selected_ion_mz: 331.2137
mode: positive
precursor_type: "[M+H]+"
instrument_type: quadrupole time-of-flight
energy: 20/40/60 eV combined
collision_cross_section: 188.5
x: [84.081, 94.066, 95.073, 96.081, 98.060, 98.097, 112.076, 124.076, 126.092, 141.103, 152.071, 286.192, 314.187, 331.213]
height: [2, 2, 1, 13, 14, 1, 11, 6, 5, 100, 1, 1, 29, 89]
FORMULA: C18H26N4O2
NAME: 1-[2-oxo-2-(4-phenylpiperazin-1-yl)ethyl]piperidine-4-carboxamide
SMILES: c1ccccc1N1CCN(C(=O)CN2CCC(C(N)=O)CC2)CC1
